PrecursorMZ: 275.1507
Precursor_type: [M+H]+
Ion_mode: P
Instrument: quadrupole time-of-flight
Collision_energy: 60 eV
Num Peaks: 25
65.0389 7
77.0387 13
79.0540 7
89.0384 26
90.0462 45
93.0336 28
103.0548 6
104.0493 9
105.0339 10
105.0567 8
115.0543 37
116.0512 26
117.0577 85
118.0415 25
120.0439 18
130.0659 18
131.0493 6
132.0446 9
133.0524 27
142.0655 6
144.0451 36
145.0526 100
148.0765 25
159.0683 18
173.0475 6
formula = C14H18N4O2
groups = amide; benzene ring
smiles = CCc1c(C(N)=O)nnn1-c1ccc(OC(C)C)cc1
name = 5-ethyl-1-[4-(propan-2-yloxy)phenyl]-1H-1,2,3-triazole-4-carboxamide
